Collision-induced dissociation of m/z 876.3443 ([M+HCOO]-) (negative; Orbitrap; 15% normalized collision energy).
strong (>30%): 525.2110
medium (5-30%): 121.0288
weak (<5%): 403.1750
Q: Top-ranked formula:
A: C45H53NO14
Q: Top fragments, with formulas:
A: 525.2110 C29H33O9-
Q: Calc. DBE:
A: 20
Q: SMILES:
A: CC=C(C)C(=O)NC(c1ccccc1)C(O)C(=O)OC1CC2(O)C(OC(=O)c3ccccc3)C3C4(OC(C)=O)COC4CC(O)C3(C)C(=O)C(OC(C)=O)C(=C1C)C2(C)C
Q: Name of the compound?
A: Cephalomannine
